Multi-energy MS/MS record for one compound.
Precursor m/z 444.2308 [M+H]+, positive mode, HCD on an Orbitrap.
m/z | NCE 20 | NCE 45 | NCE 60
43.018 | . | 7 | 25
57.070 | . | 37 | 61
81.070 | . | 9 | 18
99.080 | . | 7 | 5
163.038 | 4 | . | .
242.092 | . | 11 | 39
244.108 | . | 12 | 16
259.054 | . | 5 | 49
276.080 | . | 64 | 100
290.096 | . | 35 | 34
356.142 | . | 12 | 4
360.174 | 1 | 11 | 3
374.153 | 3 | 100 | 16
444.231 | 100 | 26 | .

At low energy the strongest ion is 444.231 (C24H34N3O3S+), but at high energy 276.080 (C13H14N3O2S+) outgrows it.
Annotate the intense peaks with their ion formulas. 374.153 C19H24N3O3S+, 360.174 C19H26N3O2S+, 356.142 C19H22N3O2S+, 290.096 C14H16N3O2S+, 276.080 C13H14N3O2S+, 259.054 C13H11N2O2S+, 244.108 C13H14N3O2+, 242.092 C13H12N3O2+. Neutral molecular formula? C24H33N3O3S. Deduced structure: CCCCCn1c(SCC(=O)C(C)(C)C)nc2cc(C(=O)N3CCCC3)ccc2c1=O.
